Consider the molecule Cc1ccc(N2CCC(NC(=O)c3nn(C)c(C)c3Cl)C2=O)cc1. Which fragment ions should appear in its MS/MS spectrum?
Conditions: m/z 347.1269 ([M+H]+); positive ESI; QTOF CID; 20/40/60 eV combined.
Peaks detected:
DOMINANT, >30%	157.0169, 174.0919, 347.1275
INTERMEDIATE, 5-30%	91.0546, 118.0655, 120.0812, 131.0733, 132.0449, 146.0606, 146.0970, 301.1220, 329.1169
MINOR, <5%	87.9955, 117.0578, 130.0656, 132.0807, 156.0328
Ion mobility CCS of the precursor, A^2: 185.9
